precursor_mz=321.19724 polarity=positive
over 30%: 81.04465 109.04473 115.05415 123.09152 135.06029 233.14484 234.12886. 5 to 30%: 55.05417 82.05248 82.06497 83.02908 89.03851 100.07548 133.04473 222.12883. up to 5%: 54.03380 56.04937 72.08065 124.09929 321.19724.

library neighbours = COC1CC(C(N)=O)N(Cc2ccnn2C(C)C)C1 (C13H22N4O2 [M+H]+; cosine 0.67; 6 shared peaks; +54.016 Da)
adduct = [M+H]+
formula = C18H25FN2O2
smiles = C(NC(=O)C(C)C)C(Cc1cccc(F)c1)N1CCCCC1=O
instrument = Orbitrap ID-X, MSn scans merged into one pseudo-MS2
collision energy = merged NCE 20/30/40/60
